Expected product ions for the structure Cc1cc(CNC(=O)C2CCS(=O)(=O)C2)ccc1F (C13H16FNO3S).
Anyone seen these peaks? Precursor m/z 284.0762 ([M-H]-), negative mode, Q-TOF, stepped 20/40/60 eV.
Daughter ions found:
big peaks (above 30% of base peak)	284.0764	220.1140	90.9862	63.9631
mid-size peaks (5-30%)	236.0536	218.0978	64.9710
CCS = 167.6
